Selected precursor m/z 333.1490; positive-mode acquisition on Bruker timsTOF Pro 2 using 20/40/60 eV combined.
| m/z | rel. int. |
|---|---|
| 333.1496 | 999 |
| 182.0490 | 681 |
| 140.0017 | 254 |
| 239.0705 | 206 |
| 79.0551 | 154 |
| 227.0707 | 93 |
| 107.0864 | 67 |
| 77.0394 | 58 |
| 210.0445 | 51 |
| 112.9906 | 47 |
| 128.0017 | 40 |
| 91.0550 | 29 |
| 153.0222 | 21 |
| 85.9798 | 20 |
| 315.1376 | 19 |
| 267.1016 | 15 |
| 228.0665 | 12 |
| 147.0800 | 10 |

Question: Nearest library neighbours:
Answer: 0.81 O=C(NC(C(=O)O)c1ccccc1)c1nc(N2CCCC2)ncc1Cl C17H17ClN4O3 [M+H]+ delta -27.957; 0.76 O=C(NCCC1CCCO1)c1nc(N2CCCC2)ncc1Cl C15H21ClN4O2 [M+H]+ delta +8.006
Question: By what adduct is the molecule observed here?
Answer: [M+H]+
Question: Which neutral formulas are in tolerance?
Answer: C19H21FO4 (-2.0 ppm), C17H21ClN4O (+4.0 ppm), C16H21N4O2P (+4.5 ppm), C12H21ClF4N4 (+7.9 ppm), C16H25ClO5 (+8.0 ppm); 56 CHNOPSFCl formulas within 10 ppm
Question: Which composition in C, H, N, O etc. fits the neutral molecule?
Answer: C17H21ClN4O
Question: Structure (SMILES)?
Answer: O=C(c1nc(N2CCCC2)ncc1Cl)N1CC2C3CCC(C3)C21
